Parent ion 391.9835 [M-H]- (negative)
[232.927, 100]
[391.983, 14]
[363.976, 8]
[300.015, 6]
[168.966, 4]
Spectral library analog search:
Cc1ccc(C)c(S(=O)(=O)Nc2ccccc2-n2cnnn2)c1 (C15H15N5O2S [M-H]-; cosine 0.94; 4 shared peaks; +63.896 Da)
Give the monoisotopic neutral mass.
392.9895
Which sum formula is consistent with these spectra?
C14H12BrN5O2S
Which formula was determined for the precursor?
C14H11BrN5O2S-
Connectivity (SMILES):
c1cccc(NS(=O)(=O)c2ccc(Br)c(C)c2)c1-n1cnnn1
Instrument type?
Bruker timsTOF Pro 2
Collision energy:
20 eV
Collision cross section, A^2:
176.2
